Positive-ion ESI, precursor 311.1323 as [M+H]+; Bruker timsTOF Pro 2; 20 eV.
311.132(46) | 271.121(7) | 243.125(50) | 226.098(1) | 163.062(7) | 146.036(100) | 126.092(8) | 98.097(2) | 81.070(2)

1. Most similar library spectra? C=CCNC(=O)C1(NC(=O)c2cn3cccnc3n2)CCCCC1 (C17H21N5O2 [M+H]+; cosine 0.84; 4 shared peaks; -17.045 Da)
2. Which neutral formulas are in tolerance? C18H24Cl2 (-1.6 ppm), C14H16F2N4O2 (+2.9 ppm), C11H20ClF5N2 (+4.9 ppm), C13H18N4O5 (-8.7 ppm); 36 CHNOPSFCl formulas within 10 ppm
3. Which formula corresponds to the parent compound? C14H16F2N4O2
4. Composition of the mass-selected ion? C14H17F2N4O2+
5. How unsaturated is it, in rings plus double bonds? 8
6. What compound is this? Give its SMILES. C(=O)(NC1CCCCC1OC(F)F)c1cnn2ncccc12
